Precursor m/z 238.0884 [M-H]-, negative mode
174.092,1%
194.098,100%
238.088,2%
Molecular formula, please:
C12H14FNO3
Formula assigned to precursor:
C12H13FNO3-
Which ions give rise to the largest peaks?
194.098 C11H13FNO-
Give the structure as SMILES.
CC(C)(C)C(=O)Nc1ccc(F)c(C(=O)O)c1
Name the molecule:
5-(2,2-dimethylpropanamido)-2-fluorobenzoic acid
Which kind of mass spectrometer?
Orbitrap ID-X
Which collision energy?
20% (normalized)
